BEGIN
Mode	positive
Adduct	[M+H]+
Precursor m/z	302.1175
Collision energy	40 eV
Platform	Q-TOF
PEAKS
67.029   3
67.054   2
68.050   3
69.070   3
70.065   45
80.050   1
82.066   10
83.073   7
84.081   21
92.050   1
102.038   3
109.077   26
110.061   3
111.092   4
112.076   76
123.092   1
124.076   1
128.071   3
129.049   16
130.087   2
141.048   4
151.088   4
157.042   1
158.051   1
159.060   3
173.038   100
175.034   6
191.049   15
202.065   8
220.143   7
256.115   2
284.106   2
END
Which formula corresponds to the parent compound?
C12H19N3O4S
Report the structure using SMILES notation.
CC(C)c1nc(S(=O)(=O)N2CCCC(C(=O)O)C2)c[nH]1
What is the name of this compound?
(3R)-1-{[2-(propan-2-yl)-1H-imidazol-4-yl]sulfonyl}piperidine-3-carboxylic acid
